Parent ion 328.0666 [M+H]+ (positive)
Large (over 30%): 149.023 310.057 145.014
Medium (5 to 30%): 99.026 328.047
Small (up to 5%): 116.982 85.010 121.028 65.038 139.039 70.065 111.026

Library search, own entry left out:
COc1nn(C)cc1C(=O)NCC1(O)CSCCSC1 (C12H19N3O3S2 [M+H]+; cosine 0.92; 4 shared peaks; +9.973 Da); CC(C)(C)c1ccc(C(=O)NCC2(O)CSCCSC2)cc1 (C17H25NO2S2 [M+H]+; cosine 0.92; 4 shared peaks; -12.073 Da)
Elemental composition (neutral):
C14H17NO4S2
rdbe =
7
Which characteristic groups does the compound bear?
amide, alcohol, thioether, benzene ring
Assigned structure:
O=C(NCC1(O)CSCCSC1)c1ccc2c(c1)OCO2
Instrument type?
Orbitrap ID-X
Energy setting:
merged NCE 15/20/60
